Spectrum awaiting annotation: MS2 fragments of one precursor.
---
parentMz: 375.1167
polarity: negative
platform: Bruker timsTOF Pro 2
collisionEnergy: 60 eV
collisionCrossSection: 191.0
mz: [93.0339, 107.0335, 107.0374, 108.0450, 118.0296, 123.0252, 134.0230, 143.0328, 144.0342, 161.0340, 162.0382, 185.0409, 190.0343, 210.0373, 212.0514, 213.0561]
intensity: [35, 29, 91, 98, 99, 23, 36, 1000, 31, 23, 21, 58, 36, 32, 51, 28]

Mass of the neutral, [M-H]- basis: 375.1167 + 1.0073 = 376.1240 Da
131 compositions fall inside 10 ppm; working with C19H18F2N2O4 (+1.4 ppm; RDBE 11).
Fragment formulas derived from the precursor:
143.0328 C7H5F2O-, loss of C12H12N2O3
134.0230 C7H4NO2-, loss of C12H13F2NO2
118.0296 C7H4NO-, loss of C12H13F2NO3
108.0450 C6H6NO-, loss of C13H11F2NO3
107.0374 C6H5NO-, loss of C13H12F2NO3
Which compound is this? 4-(difluoromethoxy)-N-[1-(2-methoxyphenyl)-2-oxopyrrolidin-3-yl]benzamide, C19H18F2N2O4, SMILES COc1ccccc1N1CCC(NC(=O)c2ccc(OC(F)F)cc2)C1=O.
